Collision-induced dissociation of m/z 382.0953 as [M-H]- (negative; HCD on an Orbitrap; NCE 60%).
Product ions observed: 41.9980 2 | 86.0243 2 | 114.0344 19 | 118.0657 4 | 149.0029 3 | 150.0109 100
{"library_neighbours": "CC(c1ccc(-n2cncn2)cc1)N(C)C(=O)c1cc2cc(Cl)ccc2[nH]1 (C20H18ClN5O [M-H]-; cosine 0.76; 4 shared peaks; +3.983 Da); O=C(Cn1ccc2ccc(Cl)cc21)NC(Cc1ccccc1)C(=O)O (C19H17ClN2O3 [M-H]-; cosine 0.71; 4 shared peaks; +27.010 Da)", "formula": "C20H18ClN3O3", "rdbe": "13", "smiles": "CC(NC(=O)c1cc2cc(Cl)ccc2[nH]1)c1cccc(N2CCOC2=O)c1", "name": "5-chloro-N-{1-[3-(2-oxo-1,3-oxazolidin-3-yl)phenyl]ethyl}-1H-indole-2-carboxamide"}
